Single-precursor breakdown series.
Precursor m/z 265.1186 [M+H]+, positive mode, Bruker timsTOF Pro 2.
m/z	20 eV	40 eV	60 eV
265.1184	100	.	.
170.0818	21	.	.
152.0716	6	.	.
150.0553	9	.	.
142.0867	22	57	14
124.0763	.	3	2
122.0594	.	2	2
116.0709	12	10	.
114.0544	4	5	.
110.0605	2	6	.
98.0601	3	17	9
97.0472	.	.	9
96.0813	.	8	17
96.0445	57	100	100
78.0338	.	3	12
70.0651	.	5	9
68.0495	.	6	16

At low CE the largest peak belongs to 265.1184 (C13H17N2O4+); by high CE, 96.0445 (C5H6NO+) is largest.
FRAGMENTS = 170.0818 C8H12NO3+; 142.0867 C7H12NO2+; 116.0709 C5H10NO2+; 98.0601 C5H8NO+; 96.0813 C6H10N+; 96.0445 C5H6NO+; 78.0338 C5H4N+; 68.0495 C4H6N+
FORMULA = C13H16N2O4
SMILES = CC(Oc1cccnc1)C(=O)N1CCC(C(=O)O)C1
